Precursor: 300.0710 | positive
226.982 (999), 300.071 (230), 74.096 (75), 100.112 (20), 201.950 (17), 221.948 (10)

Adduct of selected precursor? [M+H]+. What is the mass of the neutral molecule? 299.0633. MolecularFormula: C12H18BrN3O. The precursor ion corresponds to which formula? C12H19BrN3O+. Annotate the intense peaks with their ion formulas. 226.982 C8H8BrN2O+; 74.096 C4H12N+. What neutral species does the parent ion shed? C4H11N (diethylamine) to 226.982. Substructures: amide, tertiary amine, pyridine, aryl bromide. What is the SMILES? c1(C(=O)NCCN(CC)CC)ccc(Br)cn1. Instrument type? Orbitrap ID-X. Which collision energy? 20% (normalized).
